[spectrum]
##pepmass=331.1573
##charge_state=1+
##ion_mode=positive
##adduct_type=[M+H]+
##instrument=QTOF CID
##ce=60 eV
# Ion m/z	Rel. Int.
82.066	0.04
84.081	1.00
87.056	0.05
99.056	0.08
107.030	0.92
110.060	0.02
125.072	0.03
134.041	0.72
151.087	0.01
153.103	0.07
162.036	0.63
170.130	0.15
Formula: C17H19FN4O2
Smiles: c12cccc(F)c1cc(C(=O)N1CCCC(N3CCNC3=O)C1)[nH]2
